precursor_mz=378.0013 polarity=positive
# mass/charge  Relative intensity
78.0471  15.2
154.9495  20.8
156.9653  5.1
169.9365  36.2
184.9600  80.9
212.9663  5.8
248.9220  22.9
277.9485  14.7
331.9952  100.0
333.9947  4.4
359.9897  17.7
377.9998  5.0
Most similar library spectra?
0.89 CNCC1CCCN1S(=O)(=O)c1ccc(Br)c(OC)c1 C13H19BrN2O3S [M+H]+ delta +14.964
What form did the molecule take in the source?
[M+H]+
Composition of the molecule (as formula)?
C13H16BrNO5S
Formula, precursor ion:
C13H17BrNO5S+
Peak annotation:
359.9897 C13H15BrNO4S+, 331.9952 C12H15BrNO3S+, 277.9485 C8H9BrNO3S+, 248.9220 C7H6BrO3S+, 184.9600 C7H6BrO+, 169.9365 C6H3BrO+, 154.9495 C6H4Br+, 78.0471 C6H6+
Which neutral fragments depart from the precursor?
H2O (water) to 359.9897; CH2O2 (formic acid (or H2O + CO)) to 331.9952
In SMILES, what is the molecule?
COc1cc(Br)cc(S(=O)(=O)N2CCCC(C(=O)O)C2)c1
Instrument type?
Bruker timsTOF Pro 2
Which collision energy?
stepped 20/40/60 eV
Collision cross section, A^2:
172.9
